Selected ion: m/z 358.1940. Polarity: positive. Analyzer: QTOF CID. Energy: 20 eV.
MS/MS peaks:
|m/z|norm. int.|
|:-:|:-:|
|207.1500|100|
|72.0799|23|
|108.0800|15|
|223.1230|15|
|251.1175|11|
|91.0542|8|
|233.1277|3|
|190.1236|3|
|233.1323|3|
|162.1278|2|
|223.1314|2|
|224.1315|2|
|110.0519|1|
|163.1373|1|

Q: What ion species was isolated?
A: [M+H]+
Q: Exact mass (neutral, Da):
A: 357.1853
Q: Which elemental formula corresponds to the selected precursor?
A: C20H25FN3O2+
Q: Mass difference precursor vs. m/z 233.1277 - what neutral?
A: C7H8FN
Q: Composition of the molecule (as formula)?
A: C20H24FN3O2
Q: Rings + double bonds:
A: 10
Q: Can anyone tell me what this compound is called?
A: N-benzyl-2-({[(4-fluorophenyl)methyl]carbamoyl}amino)pentanamide
Q: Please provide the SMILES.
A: CCCC(NC(=O)NCc1ccc(F)cc1)C(=O)NCc1ccccc1
